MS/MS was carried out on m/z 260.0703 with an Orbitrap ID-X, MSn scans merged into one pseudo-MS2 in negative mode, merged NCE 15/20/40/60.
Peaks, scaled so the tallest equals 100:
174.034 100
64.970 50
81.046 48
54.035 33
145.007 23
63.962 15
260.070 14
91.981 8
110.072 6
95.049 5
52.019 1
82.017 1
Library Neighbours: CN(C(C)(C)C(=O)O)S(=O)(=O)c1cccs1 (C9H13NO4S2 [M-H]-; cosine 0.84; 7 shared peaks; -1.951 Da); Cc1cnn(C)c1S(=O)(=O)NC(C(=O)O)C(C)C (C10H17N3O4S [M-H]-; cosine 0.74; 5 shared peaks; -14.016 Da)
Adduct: [M-H]-
Formula: C9H15N3O4S
Fragments: 174.034 C5H8N3O2S-; 145.007 C4H5N2O2S-; 91.981 CH2NO2S-; 81.046 C4H5N2-; 64.970 HO2S-; 63.962 O2S-; 54.035 C3H4N-
Smiles: CN(C(C)(C)C(=O)O)S(=O)(=O)c1ccnn1C
